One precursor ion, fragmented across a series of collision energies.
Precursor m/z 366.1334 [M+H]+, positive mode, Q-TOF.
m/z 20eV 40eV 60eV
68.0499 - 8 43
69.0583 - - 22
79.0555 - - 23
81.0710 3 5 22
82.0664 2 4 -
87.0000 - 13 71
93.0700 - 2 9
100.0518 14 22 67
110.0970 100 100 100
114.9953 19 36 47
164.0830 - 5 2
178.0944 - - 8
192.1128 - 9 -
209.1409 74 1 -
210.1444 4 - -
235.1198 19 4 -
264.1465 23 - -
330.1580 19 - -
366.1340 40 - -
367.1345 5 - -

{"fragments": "330.1580 C16H20N5O3+; 264.1465 C12H18N5O2+; 235.1198 C11H15N4O2+; 209.1409 C10H17N4O+; 114.9953 C5H4ClO+; 110.0970 C7H12N+; 100.0518 C3H6N3O+; 87.0000 C4H4Cl+", "formula": "C16H20ClN5O3", "smiles": "Cn1c(C2C(C3CC3)CCN2C(=O)NCc2ccc(Cl)o2)n[nH]c1=O"}
